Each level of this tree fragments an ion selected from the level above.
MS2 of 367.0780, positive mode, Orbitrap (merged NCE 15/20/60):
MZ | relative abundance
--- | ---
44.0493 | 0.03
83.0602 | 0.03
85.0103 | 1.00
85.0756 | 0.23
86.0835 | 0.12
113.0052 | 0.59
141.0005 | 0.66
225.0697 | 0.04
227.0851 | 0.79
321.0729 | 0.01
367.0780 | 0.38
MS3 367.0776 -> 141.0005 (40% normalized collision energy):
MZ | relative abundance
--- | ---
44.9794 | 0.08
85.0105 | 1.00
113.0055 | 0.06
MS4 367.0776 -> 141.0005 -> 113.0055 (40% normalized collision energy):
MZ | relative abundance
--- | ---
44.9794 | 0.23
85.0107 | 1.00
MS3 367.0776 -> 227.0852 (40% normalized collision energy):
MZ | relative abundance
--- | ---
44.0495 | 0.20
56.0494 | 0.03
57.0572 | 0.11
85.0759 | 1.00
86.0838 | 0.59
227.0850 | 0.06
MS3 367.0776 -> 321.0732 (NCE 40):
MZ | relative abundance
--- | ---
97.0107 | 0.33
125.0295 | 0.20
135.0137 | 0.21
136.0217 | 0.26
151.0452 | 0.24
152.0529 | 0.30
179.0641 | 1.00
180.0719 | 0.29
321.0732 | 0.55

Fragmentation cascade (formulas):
C16H19N2O4S2+ -(C10H14N2O2S)-> C6H5O2S+ -(CO)-> C5H5OS+
C16H19N2O4S2+ -(C6H4O2S)-> C10H15N2O2S+
C16H19N2O4S2+ -(CH2O2)-> C15H17N2O2S2+
Q: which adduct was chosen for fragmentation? [M+H]+. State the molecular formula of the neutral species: C16H18N2O4S2. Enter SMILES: O=C(O)C(c1ccsc1)N1CCN(S(=O)(=O)c2ccccc2)CC1.
